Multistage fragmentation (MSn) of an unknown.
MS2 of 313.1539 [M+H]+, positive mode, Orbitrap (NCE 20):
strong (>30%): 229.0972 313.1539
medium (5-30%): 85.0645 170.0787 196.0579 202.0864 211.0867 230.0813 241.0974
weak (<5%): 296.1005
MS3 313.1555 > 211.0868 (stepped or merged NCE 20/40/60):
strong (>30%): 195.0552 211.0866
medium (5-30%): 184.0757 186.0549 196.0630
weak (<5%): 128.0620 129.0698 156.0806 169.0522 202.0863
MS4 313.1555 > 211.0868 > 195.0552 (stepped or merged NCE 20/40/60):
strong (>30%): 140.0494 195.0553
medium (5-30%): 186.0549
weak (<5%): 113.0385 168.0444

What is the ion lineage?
C18H21N2O3+ -(C5H10O2)-> C13H11N2O+ -(CH4)-> C12H7N2O+
Formula: C18H20N2O3
Smiles: COc1ccccc1-c1ccc(C(=O)NC2CCOCC2)nc1
